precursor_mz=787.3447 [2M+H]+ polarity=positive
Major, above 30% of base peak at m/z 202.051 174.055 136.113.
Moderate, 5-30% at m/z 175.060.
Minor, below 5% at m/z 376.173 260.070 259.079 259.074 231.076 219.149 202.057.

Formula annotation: C22H23N3O4
Connectivity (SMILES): Cc1cc(C)c(NC(=O)CNC(=O)C(C)N2C(=O)c3ccccc3C2=O)c(C)c1
Instrument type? Bruker timsTOF Pro 2
CE: 60 eV
Collision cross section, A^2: 267.7
